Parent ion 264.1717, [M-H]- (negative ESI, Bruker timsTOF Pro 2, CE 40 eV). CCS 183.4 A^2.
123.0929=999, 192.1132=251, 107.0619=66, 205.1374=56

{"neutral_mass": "265.1790", "formula": "C14H23N3O2", "fragments": "192.1132 C10H14N3O-; 123.0929 C7H11N2-; 107.0619 C6H7N2-", "groups": "amide; methoxy; pyrazole", "name": "3-tert-butyl-N-[(1R,2S)-2-(methoxymethyl)cyclobutyl]-1H-pyrazole-5-carboxamide", "smiles": "COCC1CCC1NC(=O)c1cc(C(C)(C)C)n[nH]1"}
